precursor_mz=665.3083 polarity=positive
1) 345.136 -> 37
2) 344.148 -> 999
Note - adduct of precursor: [2M+Na]+. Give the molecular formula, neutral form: C18H19N5O. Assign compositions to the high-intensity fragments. 344.148 C18H19N5NaO+. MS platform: Bruker timsTOF Pro 2. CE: 20 eV. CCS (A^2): 257.2.
